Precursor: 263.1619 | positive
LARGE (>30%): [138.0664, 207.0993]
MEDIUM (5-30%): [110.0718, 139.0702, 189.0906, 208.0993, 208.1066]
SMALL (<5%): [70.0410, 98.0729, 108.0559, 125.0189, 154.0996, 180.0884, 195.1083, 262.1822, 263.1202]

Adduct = [M+H]+
Candidate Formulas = C12H18N6O (+1.6 ppm), C9H19FN6O2 (-2.8 ppm), C17H20F2 (+5.0 ppm), C11H23ClN4O (-5.4 ppm), C14H24F2S (-7.8 ppm); 12 CHNOPSFCl formulas within 10 ppm
Formula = C12H18N6O
Fragments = 207.0993 C8H11N6O+; 189.0906 C8H9N6+; 138.0664 C6H8N3O+; 110.0718 C5H8N3+; 108.0559 C5H6N3+; 70.0410 C2H4N3+
Neutral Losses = C4H8 (butene) to 207.0993
Groups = amide; pyrazole
Smiles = Cc1cc(NC(=O)Cn2cncn2)n(C(C)(C)C)n1
Instrument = Bruker timsTOF Pro 2
Collision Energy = 20 eV
Ccs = 160.2
